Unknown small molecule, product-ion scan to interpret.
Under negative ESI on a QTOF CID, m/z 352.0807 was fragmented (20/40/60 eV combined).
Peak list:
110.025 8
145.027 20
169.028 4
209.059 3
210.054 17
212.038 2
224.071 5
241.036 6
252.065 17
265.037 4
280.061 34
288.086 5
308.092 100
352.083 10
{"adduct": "[M-H]-", "neutral_losses": "CO2 (carbon dioxide) to 308.092", "formula": "C17H14F3NO4", "groups": "carboxylic acid, amide, benzene ring, furan, trifluoromethyl", "smiles": "O=C(O)c1coc(C(=O)NC2(c3cccc(C(F)(F)F)c3)CCC2)c1"}
